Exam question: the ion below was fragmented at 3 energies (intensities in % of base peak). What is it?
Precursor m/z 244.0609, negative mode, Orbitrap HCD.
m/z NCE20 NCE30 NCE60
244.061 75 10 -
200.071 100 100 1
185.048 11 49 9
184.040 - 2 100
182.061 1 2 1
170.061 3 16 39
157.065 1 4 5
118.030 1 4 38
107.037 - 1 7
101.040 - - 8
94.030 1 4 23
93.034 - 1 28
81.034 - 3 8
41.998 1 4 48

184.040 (C11H6NO2-) becomes the base peak at high energy, while 200.071 (C12H10NO2-) holds that role at low energy.
1. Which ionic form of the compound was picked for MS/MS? [M-H]-
2. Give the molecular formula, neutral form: C13H11NO4
3. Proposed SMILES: COc1ccccc1-c1ccc(C(=O)O)c(=O)[nH]1
